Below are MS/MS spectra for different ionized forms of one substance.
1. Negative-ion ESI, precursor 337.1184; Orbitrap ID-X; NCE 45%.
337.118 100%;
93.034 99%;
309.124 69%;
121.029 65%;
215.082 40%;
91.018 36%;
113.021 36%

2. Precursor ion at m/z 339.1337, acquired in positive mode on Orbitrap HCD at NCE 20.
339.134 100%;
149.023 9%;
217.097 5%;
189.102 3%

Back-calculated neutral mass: 338.1257 from 337.1184 as [M-H]-; 338.1264 from 339.1337 as [M+H]+.
{"formula": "C19H18N2O4", "fragments": "from the [M-H]- precursor, 309.124 C18H17N2O3-, 215.082 C12H11N2O2-, 121.029 C7H5O2-, 93.034 C6H5O-, 91.018 C6H3O-", "smiles": "Cc1cc(NC(=O)c2ccc3c(c2)OCO3)ccc1N1CCCC1=O"}
